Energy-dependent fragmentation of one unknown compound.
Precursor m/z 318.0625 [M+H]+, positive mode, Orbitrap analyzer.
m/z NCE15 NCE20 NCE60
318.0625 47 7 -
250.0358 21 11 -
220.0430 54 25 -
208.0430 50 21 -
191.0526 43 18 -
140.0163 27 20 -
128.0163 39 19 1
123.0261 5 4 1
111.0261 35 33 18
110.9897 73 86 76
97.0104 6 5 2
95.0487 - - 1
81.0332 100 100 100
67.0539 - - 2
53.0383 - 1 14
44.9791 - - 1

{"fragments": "250.0358 C12H12NOS2+, 220.0430 C11H10NO2S+, 208.0430 C10H10NO2S+, 191.0526 C11H11OS+, 140.0163 C6H6NOS+, 128.0163 C5H6NOS+, 111.0261 C6H7S+, 110.9897 C5H3OS+", "formula": "C16H15NO2S2", "smiles": "O=C(c1cccs1)N(CCc1cccs1)Cc1ccoc1"}
